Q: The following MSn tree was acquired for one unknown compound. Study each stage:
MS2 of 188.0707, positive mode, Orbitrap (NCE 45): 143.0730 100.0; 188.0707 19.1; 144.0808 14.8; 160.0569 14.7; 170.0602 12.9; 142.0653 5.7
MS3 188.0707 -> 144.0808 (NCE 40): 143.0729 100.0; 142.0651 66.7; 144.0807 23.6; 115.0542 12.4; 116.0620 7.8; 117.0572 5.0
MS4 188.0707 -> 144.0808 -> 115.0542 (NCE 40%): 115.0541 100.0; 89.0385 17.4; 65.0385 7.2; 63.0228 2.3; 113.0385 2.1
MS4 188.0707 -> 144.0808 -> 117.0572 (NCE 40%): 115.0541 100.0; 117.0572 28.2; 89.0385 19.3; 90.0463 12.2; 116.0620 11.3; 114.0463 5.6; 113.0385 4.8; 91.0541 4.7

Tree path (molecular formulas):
C11H10NO2+ -(CO2)-> C10H10N+ -(CH3N)-> C9H7+
C11H10NO2+ -(CO2)-> C10H10N+ -(C2H3)-> C8H7N+
What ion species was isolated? [M+H]+. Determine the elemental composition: C11H9NO2. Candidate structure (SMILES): O=C(O)Cc1ccc2cnccc2c1. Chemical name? 2-(isoquinolin-6-yl)acetic acid.
